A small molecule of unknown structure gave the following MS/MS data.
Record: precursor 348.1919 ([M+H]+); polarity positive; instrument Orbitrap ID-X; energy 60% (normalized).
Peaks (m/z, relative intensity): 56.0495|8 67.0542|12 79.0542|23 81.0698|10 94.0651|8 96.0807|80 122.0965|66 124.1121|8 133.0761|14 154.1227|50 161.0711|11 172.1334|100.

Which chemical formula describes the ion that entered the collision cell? C18H26N3O4+. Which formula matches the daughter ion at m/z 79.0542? C6H7+. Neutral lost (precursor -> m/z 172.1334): C9H8N2O2. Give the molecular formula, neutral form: C18H25N3O4. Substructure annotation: amide; lactam; alcohol; methoxy; tertiary amine; benzene ring; piperidine. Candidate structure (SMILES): COCC1(O)CCN(C(C)C(=O)N2CC(=O)Nc3ccccc32)CC1.
